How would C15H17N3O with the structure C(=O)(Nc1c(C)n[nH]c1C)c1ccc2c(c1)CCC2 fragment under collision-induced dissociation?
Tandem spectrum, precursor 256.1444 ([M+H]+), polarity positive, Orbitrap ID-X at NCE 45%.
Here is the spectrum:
Dominant at m/z 145.0654.
Intermediate at m/z 110.0717 / 135.0810.
Minor at m/z 91.0545 / 95.0607 / 115.0547 / 175.0276 / 256.1462.
